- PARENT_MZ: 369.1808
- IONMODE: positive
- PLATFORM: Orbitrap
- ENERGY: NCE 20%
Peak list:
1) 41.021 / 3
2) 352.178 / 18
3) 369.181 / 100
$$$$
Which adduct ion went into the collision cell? [M+H]+
Neutral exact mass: 368.1736
What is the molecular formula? C21H24N2O4
What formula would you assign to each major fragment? 352.178 C21H24N2O3+
Note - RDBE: 11
Class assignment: Hydroquinolines
Deduced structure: COc1cc2c(cc1OC)N1C(=O)CC34C=CC[N+]5([O-])CCC2C(CC3)C145
